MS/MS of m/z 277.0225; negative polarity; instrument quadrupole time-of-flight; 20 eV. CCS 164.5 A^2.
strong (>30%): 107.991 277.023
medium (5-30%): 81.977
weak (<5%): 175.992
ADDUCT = [M-H]-
FORMULA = C11H10N4OS2
SMILES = CCCc1nnc(NC(=O)c2sccc2C#N)s1
NAME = 3-cyano-N-(5-propyl-1,3,4-thiadiazol-2-yl)thiophene-2-carboxamide
